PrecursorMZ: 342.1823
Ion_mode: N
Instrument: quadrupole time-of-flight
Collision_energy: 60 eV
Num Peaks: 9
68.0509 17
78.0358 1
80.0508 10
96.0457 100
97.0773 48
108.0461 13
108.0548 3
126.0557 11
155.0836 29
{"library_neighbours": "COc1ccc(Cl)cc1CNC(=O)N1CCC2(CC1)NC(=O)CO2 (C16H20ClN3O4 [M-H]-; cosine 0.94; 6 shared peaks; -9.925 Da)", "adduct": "[M-H]-", "candidate_formulas": "C19H25N3O3 (0.0 ppm), C11H27ClFN7O2 (-0.9 ppm), C14H26ClN7O (+2.4 ppm), C19H28ClF2N (+5.1 ppm), C15H31ClFNO4 (-8.7 ppm); 38 CHNOPSFCl formulas within 10 ppm", "formula": "C19H25N3O3", "smiles": "O=C1COC2(CCN(C(=O)NCC3CC(c4ccccc4)C3)CC2)N1", "name": "3-oxo-N-[(3-phenylcyclobutyl)methyl]-1-oxa-4,8-diazaspiro[4.5]decane-8-carboxamide"}
